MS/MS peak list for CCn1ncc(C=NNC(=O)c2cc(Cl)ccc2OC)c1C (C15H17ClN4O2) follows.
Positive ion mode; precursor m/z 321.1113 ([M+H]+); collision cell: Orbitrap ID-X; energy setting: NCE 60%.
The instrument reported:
S, >30%: 108.0553 169.0050 | M, 5-30%: 81.0444 111.0913 119.0601 125.9864 136.0868 139.0056
